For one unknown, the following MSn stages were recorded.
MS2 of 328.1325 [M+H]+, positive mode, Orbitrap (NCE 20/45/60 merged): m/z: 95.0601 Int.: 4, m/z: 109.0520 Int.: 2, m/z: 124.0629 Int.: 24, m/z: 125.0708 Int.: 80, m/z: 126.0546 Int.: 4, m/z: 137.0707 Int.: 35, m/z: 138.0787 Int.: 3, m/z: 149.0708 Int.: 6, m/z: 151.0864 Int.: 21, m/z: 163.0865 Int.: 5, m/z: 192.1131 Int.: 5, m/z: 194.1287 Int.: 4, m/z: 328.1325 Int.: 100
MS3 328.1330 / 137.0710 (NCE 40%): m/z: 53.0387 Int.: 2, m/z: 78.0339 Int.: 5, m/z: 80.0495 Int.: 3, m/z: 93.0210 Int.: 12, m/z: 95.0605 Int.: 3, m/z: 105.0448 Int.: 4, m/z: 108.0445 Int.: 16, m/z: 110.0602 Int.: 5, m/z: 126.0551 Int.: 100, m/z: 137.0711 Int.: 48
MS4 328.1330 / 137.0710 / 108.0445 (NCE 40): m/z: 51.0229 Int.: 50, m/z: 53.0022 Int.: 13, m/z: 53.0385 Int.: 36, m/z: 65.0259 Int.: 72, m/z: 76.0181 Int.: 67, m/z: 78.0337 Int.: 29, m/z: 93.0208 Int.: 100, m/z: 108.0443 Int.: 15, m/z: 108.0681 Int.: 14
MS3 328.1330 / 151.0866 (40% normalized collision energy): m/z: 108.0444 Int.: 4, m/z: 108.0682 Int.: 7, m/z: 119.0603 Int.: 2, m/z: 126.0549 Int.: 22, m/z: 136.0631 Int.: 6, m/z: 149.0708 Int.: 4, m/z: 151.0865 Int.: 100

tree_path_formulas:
C14H22N3O4S+, minus C7H13NO3S gives C7H9N2O+, minus CH3N gives C6H6NO+
C14H22N3O4S+, minus C6H11NO3S gives C8H11N2O+
{"formula": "C14H21N3O4S", "smiles": "COc1ccnc(N2CCN(S(=O)(=O)C3CCOC3)CC2)c1"}
